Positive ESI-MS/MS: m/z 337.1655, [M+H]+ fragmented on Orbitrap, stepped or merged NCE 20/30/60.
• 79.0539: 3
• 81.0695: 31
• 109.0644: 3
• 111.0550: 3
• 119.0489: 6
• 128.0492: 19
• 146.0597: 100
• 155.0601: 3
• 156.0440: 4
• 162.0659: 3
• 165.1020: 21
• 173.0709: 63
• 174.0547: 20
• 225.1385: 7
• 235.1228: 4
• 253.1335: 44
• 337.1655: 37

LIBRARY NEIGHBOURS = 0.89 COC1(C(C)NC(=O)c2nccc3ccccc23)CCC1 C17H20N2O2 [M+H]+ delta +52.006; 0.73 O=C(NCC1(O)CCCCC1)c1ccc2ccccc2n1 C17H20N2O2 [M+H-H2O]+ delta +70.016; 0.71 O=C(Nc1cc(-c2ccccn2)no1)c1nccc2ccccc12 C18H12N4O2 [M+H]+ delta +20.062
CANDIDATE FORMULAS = C11H21F5N4O2 (-0.7 ppm), C19H20N4O2 (-1.2 ppm), C14H21ClN8 (+1.3 ppm), C16H29FO2S2 (-3.2 ppm), C16H21FN4O3 (-4.6 ppm); 22 CHNOPSFCl formulas within 5 ppm
FORMULA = C19H20N4O2
SMILES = Cc1noc(C2(NC(=O)c3ccc4ccccc4n3)CCCCC2)n1
